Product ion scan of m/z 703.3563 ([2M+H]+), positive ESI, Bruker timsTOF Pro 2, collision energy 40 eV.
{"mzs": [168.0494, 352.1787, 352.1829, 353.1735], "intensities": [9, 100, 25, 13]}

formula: C16H25N5O2S
smiles: Cc1nc(C(C)C)sc1C(=O)NC(C)(C)c1noc(CN(C)C)n1
